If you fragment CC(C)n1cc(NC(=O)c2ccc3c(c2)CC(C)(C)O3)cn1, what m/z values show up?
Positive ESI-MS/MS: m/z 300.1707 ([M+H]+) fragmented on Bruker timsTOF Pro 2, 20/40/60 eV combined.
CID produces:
300.172 59
258.125 42
175.077 100
133.029 12
132.057 2
119.086 2
117.070 2
107.050 3
91.055 9
77.040 3
